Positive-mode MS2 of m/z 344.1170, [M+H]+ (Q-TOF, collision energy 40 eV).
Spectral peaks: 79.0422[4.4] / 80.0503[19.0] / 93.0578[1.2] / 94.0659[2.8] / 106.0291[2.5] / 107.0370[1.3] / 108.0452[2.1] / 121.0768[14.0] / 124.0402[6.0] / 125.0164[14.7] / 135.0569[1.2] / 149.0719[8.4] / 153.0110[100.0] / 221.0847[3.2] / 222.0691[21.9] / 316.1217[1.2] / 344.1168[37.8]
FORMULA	C18H18ClN3O2
SMILES	Cc1cc(Cl)ccc1C(=O)N1CCN(C(=O)c2ccncc2)CC1
